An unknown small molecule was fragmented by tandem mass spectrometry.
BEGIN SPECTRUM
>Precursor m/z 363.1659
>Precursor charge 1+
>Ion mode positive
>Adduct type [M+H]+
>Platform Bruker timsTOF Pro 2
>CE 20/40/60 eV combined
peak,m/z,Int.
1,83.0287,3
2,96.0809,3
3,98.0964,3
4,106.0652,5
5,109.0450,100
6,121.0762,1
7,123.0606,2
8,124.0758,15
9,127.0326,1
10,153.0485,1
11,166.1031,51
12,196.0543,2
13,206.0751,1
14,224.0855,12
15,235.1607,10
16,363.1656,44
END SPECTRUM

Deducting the [M+H]+ adduct from the precursor gives 363.1659 - 1.0073 = 362.1586 Da.
Accurate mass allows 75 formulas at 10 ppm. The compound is C18H23FN4OS (+2.7 ppm, 9 rings plus double bonds).
Key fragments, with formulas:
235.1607 C14H20FN2+, loss of C4H4N2OS
224.0855 C10H14N3OS+, loss of C8H10FN
166.1031 C10H13FN+, loss of C8H11N3OS
124.0758 C7H10NO+, loss of C11H14FN3S
109.0450 C7H6F+, loss of C11H18N4OS; fluorobenzyl
106.0652 C7H8N+, loss of C11H16FN3OS
The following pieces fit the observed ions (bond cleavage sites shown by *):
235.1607 *C1CCCN1CCN(C)Cc1ccc(F)cc1
224.0855 *CCN1CCCC1C(=O)Nc1nccs1
166.1031 *CCN(C)Cc1ccc(F)cc1
124.0758 *CCN1CCCC1C(*)=O
The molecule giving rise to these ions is CN(CCN1CCCC1C(=O)Nc1nccs1)Cc1ccc(F)cc1 (C18H23FN4OS).
